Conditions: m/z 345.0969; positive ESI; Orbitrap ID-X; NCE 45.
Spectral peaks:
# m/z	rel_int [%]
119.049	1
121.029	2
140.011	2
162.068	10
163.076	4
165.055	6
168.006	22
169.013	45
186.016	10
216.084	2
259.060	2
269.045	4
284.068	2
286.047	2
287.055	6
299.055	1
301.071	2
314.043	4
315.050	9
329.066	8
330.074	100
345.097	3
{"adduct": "[M+H]+", "formula": "C18H16O7", "class": "Flavonoids / O-methylated flavonoids", "smiles": "COc1ccc(-c2cc(=O)c3c(O)c(OC)c(O)cc3o2)cc1OC", "name": "Eupatilin", "main_family": "Asteraceae"}
